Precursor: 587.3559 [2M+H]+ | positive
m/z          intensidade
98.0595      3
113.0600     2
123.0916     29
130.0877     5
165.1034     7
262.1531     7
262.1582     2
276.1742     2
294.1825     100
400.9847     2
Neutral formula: C15H23N3O3
Peak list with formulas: 294.1825 C15H24N3O3+; 262.1531 C14H20N3O2+; 123.0916 C7H11N2+
Structural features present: ester; amide; methoxy; pyrazole
Resolved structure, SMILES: COC(=O)C1(CNC(=O)CC(C)c2c(C)n[nH]c2C)CC1
Instrument: Bruker timsTOF Pro 2
Which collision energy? 40 eV
CCS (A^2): 234.7
